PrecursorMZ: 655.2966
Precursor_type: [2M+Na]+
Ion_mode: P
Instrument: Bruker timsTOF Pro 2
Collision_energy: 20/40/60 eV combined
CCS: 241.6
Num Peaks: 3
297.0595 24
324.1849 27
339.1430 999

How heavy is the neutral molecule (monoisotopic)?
316.1535
What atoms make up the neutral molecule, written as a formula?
C16H20N4O3
Assign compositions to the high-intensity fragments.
339.1430 C16H20N4NaO3+
